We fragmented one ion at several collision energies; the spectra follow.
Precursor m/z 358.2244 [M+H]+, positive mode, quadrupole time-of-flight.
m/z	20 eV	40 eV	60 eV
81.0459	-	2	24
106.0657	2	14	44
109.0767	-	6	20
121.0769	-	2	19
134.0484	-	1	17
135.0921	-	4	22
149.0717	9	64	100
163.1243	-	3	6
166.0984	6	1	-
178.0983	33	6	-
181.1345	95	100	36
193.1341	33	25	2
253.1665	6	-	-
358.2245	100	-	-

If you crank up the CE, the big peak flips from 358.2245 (C19H28N5O2+) to 149.0717 (C8H9N2O+).
FRAGMENTS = 193.1341 C11H17N2O+, 181.1345 C10H17N2O+, 178.0983 C9H12N3O+, 149.0717 C8H9N2O+, 135.0921 C8H11N2+, 121.0769 C7H9N2+, 109.0767 C6H9N2+, 106.0657 C7H8N+
FORMULA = C19H27N5O2
SMILES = CCn1nccc1C1OCCCC1CNC(=O)NC(C)c1cccnc1
